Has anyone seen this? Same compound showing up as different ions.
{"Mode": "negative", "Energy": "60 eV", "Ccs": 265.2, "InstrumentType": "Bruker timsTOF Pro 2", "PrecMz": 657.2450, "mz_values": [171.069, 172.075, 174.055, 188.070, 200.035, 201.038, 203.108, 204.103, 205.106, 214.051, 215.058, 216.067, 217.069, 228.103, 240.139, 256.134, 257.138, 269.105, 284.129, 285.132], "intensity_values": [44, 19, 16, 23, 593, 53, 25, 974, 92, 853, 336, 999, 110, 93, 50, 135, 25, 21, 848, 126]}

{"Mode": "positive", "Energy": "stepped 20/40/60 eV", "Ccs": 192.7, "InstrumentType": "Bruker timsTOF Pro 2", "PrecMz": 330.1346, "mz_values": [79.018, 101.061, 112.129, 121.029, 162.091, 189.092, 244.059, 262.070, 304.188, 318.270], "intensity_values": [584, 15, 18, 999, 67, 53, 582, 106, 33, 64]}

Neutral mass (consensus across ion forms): 329.1261 from 657.2450 as [2M-H]-; 329.1273 from 330.1346 as [M+H]+
MolecularFormula:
C18H19NO5
Assign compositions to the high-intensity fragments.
from the [2M-H]- precursor, 284.129 C17H18NO3-, 256.134 C16H18NO2-, 216.067 C12H10NO3-, 214.051 C12H8NO3-, 204.103 C12H14NO2-
Compound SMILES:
O=C(NCc1ccc(C(=O)O)o1)c1cccc(OC2CCCC2)c1
